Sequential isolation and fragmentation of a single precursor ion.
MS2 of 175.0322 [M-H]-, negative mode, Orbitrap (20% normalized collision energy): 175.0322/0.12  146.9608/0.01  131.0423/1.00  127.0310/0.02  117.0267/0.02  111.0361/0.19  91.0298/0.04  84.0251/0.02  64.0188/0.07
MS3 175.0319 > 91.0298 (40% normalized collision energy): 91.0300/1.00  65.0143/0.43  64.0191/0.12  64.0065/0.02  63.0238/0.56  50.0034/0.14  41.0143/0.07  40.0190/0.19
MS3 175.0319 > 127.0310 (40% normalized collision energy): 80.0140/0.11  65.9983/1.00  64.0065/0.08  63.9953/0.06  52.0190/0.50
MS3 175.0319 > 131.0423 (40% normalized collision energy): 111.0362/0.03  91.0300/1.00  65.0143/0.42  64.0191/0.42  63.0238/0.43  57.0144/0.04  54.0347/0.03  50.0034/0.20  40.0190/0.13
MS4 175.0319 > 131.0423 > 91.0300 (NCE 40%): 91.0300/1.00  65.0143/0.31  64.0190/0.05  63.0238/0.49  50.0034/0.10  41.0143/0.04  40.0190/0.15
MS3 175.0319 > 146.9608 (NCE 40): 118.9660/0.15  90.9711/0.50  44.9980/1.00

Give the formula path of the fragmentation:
C6H5F2N2O2- -(CH2F2O2)-> C5H3N2-
C6H5F2N2O2- -(CHFO)-> C5H4FN2O-
C6H5F2N2O2- -(CO2)-> C5H5F2N2- -(F2H2)-> C5H3N2-
Formula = C6H6F2N2O2
Smiles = Cn1ncc(C(=O)O)c1C(F)F
